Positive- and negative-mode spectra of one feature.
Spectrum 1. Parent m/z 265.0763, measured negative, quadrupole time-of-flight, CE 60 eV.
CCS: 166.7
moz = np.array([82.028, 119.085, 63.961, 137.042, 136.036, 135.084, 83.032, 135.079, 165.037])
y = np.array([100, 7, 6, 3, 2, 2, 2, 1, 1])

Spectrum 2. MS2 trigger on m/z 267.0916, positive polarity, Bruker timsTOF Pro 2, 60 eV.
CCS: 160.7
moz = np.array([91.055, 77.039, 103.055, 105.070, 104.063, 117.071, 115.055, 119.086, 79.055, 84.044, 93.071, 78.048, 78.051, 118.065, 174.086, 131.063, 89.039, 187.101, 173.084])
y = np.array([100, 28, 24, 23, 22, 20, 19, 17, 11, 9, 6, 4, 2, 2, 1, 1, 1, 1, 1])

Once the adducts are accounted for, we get 266.0836 from 265.0763 as [M-H]-, 266.0843 from 267.0916 as [M+H]+.
Formula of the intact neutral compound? C11H14N4O2S. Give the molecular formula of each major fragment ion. from the [M-H]- precursor, 137.042 C8H9S-; 119.085 C9H11-; 63.961 O2S-. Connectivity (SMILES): Cc1cc(C)c(S(=O)(=O)Nc2ncn[nH]2)c(C)c1.
